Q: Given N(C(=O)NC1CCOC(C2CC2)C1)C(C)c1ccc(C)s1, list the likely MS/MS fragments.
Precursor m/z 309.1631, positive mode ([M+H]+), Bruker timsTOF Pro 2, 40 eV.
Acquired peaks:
strong (>30%): 125.0427 [C7H9S+]
medium (5-30%): 79.0548 [C6H7+] 91.0546 [C7H7+] 97.0115 [C5H5S+]
weak (<5%): 77.0394 [C6H5+] 81.0704 [C6H9+] 107.0860 [C8H11+]
